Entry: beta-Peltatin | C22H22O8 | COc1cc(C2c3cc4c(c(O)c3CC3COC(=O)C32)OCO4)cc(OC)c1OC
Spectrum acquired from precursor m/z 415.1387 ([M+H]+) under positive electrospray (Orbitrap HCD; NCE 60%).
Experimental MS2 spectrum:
68.997 3
91.054 6
105.070 16
115.054 17
117.070 24
119.086 3
129.070 4
131.049 32
133.065 3
143.049 4
145.065 100
159.044 21
161.060 4
171.045 6
173.060 30
175.039 4
189.055 36
201.055 12
203.071 4
